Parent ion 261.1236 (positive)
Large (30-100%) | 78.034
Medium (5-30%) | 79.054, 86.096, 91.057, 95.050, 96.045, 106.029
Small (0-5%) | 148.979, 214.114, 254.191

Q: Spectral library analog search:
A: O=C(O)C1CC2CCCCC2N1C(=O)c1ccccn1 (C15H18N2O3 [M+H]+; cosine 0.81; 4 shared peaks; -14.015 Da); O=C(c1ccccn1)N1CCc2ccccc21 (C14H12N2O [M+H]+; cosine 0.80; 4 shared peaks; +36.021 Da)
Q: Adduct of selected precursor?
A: [M+H-H2O]+
Q: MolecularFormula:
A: C14H18N2O4
Q: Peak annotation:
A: 95.050 C6H7O+, 79.054 C6H7+, 78.034 C5H4N+
Q: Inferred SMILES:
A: c1cccc(C(=O)NCC(C(=O)O)C2CCOCC2)n1
Q: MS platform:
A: Bruker timsTOF Pro 2
Q: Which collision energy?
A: 60 eV
Q: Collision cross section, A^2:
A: 159.1
